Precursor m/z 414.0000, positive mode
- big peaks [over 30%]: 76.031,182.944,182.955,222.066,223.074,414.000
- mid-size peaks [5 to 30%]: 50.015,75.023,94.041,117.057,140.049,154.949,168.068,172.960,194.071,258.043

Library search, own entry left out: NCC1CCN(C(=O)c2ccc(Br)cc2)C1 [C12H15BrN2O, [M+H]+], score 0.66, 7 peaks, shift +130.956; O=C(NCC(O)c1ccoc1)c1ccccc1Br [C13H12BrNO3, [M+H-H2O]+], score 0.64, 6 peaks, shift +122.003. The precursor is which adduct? [M+H]+. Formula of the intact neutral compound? C19H13BrClN3O. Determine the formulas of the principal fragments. 223.074 C13H9N3O+, 222.066 C13H8N3O+, 182.944 C7H4BrO+, 76.031 C6H4+, 75.023 C6H3+. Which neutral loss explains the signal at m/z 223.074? C6H5BrCl. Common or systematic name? 4-amino-5-(4-bromobenzoyl)-1-(4-chlorophenyl)-2-methyl-1H-pyrrole-3-carbonitrile. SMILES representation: Cc1c(C#N)c(N)c(C(=O)c2ccc(Br)cc2)n1-c1ccc(Cl)cc1. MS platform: Orbitrap ID-X, MSn scans merged into one pseudo-MS2. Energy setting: stepped or merged NCE 20/40/45/60.
